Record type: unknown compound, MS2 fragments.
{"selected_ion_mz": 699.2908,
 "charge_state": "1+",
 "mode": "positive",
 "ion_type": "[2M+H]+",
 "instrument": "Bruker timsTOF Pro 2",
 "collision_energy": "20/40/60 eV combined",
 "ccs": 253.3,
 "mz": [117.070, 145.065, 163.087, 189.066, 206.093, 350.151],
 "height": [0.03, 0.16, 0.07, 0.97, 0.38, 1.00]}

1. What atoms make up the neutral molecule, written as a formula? C20H19N3O3
2. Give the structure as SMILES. O=C(NCCc1cc2ccccc2o1)c1ccc(N2CCNC2=O)cc1
